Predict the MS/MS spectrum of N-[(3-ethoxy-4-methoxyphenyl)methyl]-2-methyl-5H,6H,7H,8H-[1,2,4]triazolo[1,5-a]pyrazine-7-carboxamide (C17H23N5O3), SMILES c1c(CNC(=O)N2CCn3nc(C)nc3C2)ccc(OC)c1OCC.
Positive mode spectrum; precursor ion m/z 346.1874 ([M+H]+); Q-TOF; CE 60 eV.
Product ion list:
77.0391 4
79.0549 4
91.0545 3
94.0418 35
107.0494 4
109.0652 5
111.0555 2
122.0367 55
137.0601 100
165.0914 12
Collision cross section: 172.2
